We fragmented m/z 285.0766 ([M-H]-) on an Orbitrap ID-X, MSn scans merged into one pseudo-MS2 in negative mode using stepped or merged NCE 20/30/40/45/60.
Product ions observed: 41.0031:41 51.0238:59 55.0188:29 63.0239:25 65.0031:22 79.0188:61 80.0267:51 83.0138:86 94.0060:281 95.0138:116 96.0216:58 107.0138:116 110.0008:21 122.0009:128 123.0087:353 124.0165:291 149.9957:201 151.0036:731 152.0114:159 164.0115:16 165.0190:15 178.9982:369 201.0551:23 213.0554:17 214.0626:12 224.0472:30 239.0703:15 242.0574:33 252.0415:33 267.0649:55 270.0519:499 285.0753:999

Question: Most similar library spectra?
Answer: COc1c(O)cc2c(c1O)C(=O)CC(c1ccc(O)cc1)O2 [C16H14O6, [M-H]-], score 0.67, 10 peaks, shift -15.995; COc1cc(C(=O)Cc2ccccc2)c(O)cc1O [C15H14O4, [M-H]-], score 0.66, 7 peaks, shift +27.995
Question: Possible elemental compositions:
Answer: C14H16F2O2S (-0.1 ppm), C16H14O5 (-0.9 ppm), C9H20ClN2O4P (-3.7 ppm), C11H14F4O4 (+3.7 ppm), C11H17F3O3S (-4.1 ppm); 23 CHNOPSFCl formulas within 5 ppm
Question: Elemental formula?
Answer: C16H14O5
Question: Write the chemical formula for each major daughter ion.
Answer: 270.0519 C15H10O5-, 178.9982 C8H3O5-, 151.0036 C7H3O4-
Question: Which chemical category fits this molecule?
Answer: Flavonoids / O-methylated flavonoids
Question: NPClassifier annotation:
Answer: Shikimates and Phenylpropanoids; Flavonoids; Dihydroflavonols
Question: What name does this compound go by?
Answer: 7-Hydroxy-6-methoxydihydroflavonol
Question: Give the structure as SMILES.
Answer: COc1cc2c(cc1O)OC(c1ccccc1)C(O)C2=O
